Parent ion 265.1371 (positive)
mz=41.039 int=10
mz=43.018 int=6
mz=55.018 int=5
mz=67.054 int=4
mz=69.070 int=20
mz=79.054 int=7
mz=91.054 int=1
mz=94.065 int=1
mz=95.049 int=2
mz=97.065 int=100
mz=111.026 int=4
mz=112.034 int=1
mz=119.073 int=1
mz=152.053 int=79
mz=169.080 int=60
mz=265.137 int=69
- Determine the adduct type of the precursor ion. [M+H]+
- Molecular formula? C14H20N2OS
- SMILES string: CC1(C)CC1C(=O)NCc1nc2c(s1)CCCC2
- MS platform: Orbitrap ID-X
- Energy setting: merged NCE 20/30/60
